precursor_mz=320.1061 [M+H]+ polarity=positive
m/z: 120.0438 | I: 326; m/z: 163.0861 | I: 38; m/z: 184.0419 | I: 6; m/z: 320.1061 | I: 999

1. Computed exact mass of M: 319.0991
2. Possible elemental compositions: C15H17N3O3S (-0.7 ppm), C10H24Cl2N3O2P (+1.6 ppm), C8H23ClN5O2PS (-3.2 ppm); 30 CHNOPSFCl formulas within 5 ppm
3. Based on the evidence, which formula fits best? C15H17N3O3S
4. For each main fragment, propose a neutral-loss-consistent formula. 163.0861 C9H11N2O+; 120.0438 C7H6NO+
5. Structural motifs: amide; sulfonamide; benzene ring; pyridine
6. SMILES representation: N(CCNS(=O)(=O)c1ccccc1)C(=O)c1ccc(C)nc1
7. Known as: N-(2-Benzenesulfonylamino-ethyl)-6-methyl-nicotinamide
8. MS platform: Orbitrap ID-X
9. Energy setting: NCE 20
